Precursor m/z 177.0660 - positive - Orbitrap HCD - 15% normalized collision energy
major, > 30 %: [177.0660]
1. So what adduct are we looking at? [M+H]+
2. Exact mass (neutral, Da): 176.0586
3. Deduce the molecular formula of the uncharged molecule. C9H8N2O2
